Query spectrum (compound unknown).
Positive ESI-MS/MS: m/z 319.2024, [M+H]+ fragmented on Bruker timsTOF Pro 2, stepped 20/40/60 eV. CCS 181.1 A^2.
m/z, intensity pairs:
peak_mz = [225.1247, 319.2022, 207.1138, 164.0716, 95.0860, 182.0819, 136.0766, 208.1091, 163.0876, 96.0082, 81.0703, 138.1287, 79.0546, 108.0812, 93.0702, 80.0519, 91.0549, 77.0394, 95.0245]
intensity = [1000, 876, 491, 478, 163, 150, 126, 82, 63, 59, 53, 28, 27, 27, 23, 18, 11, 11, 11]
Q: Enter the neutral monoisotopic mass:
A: 318.1943
Q: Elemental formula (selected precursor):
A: C18H27N2O3+
Q: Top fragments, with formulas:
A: 225.1247 C11H17N2O3+, 207.1138 C11H15N2O2+, 164.0716 C9H10NO2+, 163.0876 C9H11N2O+, 136.0766 C8H10NO+, 96.0082 C4H2NO2+, 95.0860 C7H11+, 81.0703 C6H9+
Q: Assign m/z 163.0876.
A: C9H11N2O+
Q: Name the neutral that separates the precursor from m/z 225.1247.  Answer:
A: C7H10
Q: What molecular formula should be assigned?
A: C18H26N2O3
Q: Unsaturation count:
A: 7
Q: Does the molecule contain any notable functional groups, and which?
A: amide; morpholine
Q: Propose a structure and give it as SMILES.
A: O=C(c1coc(C2CCCC2)n1)N1CCOC2(CCCCC2)C1
